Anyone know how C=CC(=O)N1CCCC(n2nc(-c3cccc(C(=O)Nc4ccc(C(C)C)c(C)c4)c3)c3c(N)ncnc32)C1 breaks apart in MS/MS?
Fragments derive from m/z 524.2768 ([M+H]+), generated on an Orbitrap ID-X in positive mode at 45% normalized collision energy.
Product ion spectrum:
data = [(84.0806, 100, "C5H10N+"), (292.0843, 44), (138.0913, 36, "C8H12NO+"), (393.1689, 28), (264.0887, 25, "C14H10N5O+"), (210.0795, 8), (256.0837, 5)]
